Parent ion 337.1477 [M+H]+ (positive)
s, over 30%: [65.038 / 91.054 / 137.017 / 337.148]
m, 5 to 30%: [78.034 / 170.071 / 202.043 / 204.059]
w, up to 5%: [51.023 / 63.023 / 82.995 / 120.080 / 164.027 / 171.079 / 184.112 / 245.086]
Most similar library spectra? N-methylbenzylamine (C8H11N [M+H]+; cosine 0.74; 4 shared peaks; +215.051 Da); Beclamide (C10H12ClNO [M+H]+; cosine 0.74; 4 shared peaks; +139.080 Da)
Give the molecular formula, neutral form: C19H20N4S
Which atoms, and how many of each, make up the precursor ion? C19H21N4S+
Key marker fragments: 91.054 = benzyl/tropylium
Predicted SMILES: c1ccc(CN2CC3CN(c4nc5cnccc5s4)CC3C2)cc1
Which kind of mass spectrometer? Orbitrap ID-X, MSn scans merged into one pseudo-MS2
Collision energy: merged NCE 20/40/45/60
